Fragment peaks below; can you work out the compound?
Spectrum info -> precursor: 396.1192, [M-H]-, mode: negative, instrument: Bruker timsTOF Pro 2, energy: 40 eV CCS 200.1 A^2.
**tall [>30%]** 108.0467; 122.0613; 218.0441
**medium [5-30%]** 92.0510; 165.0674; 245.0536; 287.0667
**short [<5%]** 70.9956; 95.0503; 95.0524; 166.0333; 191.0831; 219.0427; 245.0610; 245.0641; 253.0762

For [M-H]- the neutral molecule weighs 396.1192 + 1.0073 = 397.1265.
152 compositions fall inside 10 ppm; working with C21H20FN3O2S (+1.1 ppm; RDBE 13).
So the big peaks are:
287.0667 C15H12FN2OS-, loss of C6H7NO
218.0441 C12H9FNS-, loss of C9H10N2O2
165.0674 C8H9N2O2-, loss of C13H10FNS
122.0613 C7H8NO-, loss of C14H11FN2OS
92.0510 C6H6N-, loss of C15H13FN2O2S
Rough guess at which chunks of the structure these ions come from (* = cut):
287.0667 *CC(=O)NC1CCCc2nc(-c3ccc(F)cc3)sc21
218.0441 *CCCc1nc(-c2ccc(F)cc2)sc1*
165.0674 *NC(=O)Cn1ccc(C)cc1=O
122.0613 *Cn1ccc(C)cc1=O
Formula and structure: C21H20FN3O2S; Cc1ccn(CC(=O)NC2CCCc3nc(-c4ccc(F)cc4)sc32)c(=O)c1
